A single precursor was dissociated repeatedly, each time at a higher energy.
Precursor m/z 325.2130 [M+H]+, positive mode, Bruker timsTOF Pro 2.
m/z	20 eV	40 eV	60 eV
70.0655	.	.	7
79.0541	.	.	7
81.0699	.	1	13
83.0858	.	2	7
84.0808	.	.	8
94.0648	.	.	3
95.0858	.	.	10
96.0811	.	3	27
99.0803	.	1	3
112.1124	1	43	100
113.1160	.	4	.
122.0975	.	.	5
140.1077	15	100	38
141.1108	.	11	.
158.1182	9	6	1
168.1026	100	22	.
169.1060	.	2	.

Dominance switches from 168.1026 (C9H14NO2+) to 112.1124 (C7H14N+) across the collision energy range.
Formula	C17H28N2O4
Name	3-{1-[2-(2-oxoazocan-1-yl)acetyl]piperidin-2-yl}propanoic acid
Smiles	O=C(O)CCC1CCCCN1C(=O)CN1CCCCCCC1=O
